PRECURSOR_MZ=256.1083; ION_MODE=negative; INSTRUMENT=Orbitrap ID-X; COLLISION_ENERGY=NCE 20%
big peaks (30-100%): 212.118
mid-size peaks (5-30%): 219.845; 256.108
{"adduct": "[M-H]-", "neutral_mass": "257.1164", "formula": "C14H15N3O2", "neutral_losses": "CO2 (carbon dioxide) to 212.118", "groups": "carboxylic acid, benzene ring", "smiles": "Cc1cccc(-c2nnc3n2CC(C(=O)O)CC3)c1"}
